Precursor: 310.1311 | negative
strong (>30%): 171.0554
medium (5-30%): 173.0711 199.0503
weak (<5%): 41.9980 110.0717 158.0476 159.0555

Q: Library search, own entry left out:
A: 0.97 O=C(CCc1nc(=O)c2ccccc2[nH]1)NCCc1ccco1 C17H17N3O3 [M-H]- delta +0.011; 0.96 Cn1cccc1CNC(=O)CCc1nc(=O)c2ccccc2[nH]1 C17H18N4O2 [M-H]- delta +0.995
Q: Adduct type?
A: [M-H]-
Q: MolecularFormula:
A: C16H17N5O2
Q: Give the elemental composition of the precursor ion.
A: C16H16N5O2-
Q: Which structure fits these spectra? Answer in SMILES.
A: Cc1n[nH]c(C)c1NC(=O)CCc1nc(=O)c2ccccc2[nH]1
Q: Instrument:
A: Orbitrap ID-X
Q: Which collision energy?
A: NCE 60%
